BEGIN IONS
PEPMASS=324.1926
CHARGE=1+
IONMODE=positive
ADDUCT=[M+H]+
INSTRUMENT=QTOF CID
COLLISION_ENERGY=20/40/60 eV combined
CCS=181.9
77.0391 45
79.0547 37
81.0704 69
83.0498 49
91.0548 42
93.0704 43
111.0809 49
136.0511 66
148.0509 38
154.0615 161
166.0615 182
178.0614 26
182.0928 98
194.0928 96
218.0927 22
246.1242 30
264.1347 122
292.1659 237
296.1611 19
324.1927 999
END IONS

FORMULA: C16H25N3O4
RDBE: 6
GROUPS: ester; methoxy; aniline nitrogen; pyrimidine
SMILES: C(COC)(Nc1ncc(C(=O)OCC)c(C)n1)C1CCOCC1
